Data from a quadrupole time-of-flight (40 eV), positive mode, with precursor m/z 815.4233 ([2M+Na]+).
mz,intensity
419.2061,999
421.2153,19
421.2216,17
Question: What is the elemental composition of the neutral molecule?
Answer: C22H28N4O3
Question: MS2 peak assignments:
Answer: 419.2061 C22H28N4NaO3+
